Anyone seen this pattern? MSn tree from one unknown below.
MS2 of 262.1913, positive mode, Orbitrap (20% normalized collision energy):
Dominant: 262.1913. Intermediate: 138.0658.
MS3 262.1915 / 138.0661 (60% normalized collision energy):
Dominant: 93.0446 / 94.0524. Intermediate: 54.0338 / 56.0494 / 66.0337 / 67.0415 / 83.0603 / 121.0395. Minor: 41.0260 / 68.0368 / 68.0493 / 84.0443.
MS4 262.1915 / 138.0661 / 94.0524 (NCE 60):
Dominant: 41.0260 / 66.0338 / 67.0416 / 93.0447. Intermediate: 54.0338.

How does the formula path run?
C15H24N3O+, minus C9H16 gives C6H8N3O+, minus CH2NO gives C5H6N2+
Ionized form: [M+H]+. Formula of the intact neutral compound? C15H23N3O. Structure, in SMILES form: CCC(NC(=O)Cc1cncnc1)C1CCCCC1.
